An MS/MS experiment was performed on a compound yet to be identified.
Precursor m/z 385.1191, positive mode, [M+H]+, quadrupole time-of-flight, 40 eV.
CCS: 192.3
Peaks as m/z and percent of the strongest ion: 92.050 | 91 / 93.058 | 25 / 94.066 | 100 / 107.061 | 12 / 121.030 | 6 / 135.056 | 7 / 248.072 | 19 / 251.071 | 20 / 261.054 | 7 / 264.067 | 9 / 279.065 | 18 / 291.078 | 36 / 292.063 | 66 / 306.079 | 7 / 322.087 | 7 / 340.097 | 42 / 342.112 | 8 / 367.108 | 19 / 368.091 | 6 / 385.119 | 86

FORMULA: C23H16N2O4
GROUPS: lactam, phenol, benzene ring, pyridine
SMILES: O=C1c2oc3ccccc3c(=O)c2C(c2ccc(O)cc2)N1Cc1cccnc1
